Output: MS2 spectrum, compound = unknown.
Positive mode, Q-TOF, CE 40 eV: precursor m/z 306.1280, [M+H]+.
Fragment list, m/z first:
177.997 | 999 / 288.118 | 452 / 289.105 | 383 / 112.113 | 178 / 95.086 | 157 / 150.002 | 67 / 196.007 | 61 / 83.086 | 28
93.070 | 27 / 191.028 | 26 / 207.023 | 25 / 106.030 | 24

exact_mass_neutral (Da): 305.1198
Write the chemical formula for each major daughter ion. 288.118 C15H18N3OS+; 177.997 C8H4NO2S+; 150.002 C7H4NOS+; 112.113 C7H14N+; 95.086 C7H11+
What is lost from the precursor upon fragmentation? H2O (water) to 288.118
MolecularFormula: C15H19N3O2S
What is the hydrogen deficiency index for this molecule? 8
Tentative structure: CC1CCCN(C(=O)c2csc(-c3ccoc3)n2)C1CN
Identified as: 1-{1-[2-(furan-3-yl)-1,3-thiazole-4-carbonyl]-3-methylpiperidin-2-yl}methanamine
